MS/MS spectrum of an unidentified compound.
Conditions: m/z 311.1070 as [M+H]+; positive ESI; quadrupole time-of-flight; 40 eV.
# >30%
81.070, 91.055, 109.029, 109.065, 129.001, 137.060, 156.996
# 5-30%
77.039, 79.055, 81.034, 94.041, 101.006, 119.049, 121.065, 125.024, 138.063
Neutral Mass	310.0987
Formula	C14H18N2O4S
Smiles	CCOc1ccc(OCC)c(S(=O)(=O)n2ccc(C)n2)c1
